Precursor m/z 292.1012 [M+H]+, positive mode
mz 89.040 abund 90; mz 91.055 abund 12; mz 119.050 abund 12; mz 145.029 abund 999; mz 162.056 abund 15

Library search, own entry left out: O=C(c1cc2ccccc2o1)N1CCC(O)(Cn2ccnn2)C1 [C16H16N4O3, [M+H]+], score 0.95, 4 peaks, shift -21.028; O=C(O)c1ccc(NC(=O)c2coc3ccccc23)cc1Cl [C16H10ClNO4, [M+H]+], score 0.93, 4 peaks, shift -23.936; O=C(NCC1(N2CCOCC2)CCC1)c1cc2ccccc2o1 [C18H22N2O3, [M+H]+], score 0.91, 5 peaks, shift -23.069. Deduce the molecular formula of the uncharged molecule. C15H17NO3S. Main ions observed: 145.029 C9H5O2+, 89.040 C7H5+. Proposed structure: CS(=O)C1(CNC(=O)c2cc3ccccc3o2)CCC1. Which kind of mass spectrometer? Bruker timsTOF Pro 2. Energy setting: 40 eV. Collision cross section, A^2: 166.8.
